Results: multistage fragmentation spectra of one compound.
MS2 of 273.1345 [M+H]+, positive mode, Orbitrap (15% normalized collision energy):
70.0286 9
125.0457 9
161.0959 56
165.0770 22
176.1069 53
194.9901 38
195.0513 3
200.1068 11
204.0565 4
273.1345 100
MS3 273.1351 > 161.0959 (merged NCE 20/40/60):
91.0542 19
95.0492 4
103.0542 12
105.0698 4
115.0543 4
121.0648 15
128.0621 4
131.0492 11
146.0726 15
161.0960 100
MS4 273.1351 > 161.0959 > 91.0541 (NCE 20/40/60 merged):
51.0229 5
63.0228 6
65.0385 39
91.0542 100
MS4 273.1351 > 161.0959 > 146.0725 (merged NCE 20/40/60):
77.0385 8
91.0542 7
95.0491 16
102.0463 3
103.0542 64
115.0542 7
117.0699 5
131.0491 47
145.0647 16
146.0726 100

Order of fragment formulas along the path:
C14H17N4O2+ -(C3H4N4O)-> C11H13O+ -(C4H6O)-> C7H7+
C14H17N4O2+ -(C3H4N4O)-> C11H13O+ -(CH3)-> C10H10O+
Formula	C14H16N4O2
Smiles	COc1ccc(C2CCN(C(=O)c3cn[nH]n3)C2)cc1
